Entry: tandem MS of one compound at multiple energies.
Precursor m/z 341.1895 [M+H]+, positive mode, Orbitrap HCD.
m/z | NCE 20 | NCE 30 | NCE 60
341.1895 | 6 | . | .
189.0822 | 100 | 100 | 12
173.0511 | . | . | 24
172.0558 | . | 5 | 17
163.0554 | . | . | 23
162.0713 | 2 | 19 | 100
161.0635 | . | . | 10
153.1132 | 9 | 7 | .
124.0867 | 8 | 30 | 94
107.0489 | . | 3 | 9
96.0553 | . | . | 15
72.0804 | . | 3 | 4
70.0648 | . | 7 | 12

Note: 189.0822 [C11H10FN2+] is the top peak at low CE, replaced by 162.0713 [C10H9FN+] once the energy is high.
Question: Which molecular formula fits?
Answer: C18H21FN6
Question: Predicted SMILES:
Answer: CCn1nc(C)c(CN2CCc3[nH]cnc3C2c2ccc(F)cc2)n1
